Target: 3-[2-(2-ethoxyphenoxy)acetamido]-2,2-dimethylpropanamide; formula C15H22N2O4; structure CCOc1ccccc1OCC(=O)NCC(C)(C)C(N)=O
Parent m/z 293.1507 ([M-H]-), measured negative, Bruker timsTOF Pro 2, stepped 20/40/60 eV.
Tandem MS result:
109.0302 : 1.00 C6H5O2- / 144.0661 : 0.79 C6H10NO3- / 108.0222 : 0.73 C6H4O2- / 137.0603 : 0.49 C8H9O2- / 293.1499 : 0.39 C15H21N2O4- / 74.0255 : 0.26 C2H4NO2- / 86.0612 : 0.17 C4H8NO- / 87.0452 : 0.14 / 108.0455 : 0.10 C6H6NO- / 236.1287 : 0.08 C13H18NO3- / 275.1369 : 0.07 C15H19N2O3- / 148.0389 : 0.05 C8H6NO2- / 107.0370 : 0.04
CCS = 170.1
